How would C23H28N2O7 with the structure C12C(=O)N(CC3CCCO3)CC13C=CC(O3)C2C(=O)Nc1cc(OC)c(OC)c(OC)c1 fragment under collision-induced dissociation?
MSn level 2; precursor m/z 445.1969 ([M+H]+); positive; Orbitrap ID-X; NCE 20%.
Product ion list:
STRONG, 30-100%: 81.0334 [C5H5O+] / 262.1073 [C14H16NO4+] / 182.1177 [C10H16NO2+]
MEDIUM, 5-30%: 264.0871 [C13H14NO5+]
WEAK, 0-5%: 182.0815 [C9H12NO3+] / 196.0967 [C10H14NO3+] / 276.0898
